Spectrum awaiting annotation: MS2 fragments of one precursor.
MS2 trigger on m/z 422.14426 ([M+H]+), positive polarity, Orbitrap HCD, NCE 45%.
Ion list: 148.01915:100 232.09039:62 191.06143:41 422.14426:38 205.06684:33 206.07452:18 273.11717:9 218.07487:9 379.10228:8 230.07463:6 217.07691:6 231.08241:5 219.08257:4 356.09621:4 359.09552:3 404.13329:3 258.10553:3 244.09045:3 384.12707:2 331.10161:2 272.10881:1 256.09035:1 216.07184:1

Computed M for [M+H]+: 422.14426 - 1.0073 = 421.1370
Accurate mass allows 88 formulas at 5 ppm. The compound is C22H20FN5OS (-0.7 ppm, 15 rings plus double bonds).
Key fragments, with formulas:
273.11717 C14H17N4S+, loss of C8H4FNO
232.09039 C12H14N3S+, loss of C10H7FN2O
218.07487 C11H12N3S+, loss of C11H9FN2O
206.07452 C10H12N3S+, loss of C12H9FN2O
205.06684 C10H11N3S+, loss of C12H10FN2O
191.06143 C10H8FN2O+, loss of C12H13N3S
148.01915 C8H3FNO+, loss of C14H18N4S
The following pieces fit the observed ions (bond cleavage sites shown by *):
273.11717 *N1CCN(c2ccc(-c3nc(CC)cs3)cn2)CC1
206.07452 *N(*)c1ccc(-c2nc(CC)cs2)cn1
205.06684 *N(*)c1ccc(-c2nc(CC)cs2)cn1
148.01915 *C(=O)c1ccc(C#N)cc1F
The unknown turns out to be 4-({4-[5-(4-ETHYL-1,3-THIAZOL-2-YL)-2-PYRIDYL]PIPERAZINO}CARBONYL)-3-FLUOROBENZONITRILE; its formula is C22H20FN5OS and its SMILES is CCc1csc(-c2ccc(N3CCN(C(=O)c4ccc(C#N)cc4F)CC3)nc2)n1.
